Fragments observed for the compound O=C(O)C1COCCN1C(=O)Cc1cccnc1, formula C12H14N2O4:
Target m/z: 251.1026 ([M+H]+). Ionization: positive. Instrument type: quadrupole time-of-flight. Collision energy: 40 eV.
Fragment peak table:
[86.060,16 "C4H8NO+"|92.050,32 "C6H6N+"|93.057,68 "C6H7N+"|110.060,2 "C6H8NO+"|120.045,82 "C7H6NO+"|138.056,100 "C7H8NO2+"]
Ion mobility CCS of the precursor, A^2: 156.7
